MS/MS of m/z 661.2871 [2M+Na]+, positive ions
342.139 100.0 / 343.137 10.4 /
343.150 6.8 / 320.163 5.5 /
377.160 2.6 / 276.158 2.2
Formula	C17H19F2N3O
Fragments	342.139 C17H19F2N3NaO+
Instrument	Bruker timsTOF Pro 2
Collision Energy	40 eV
Ccs	254.3
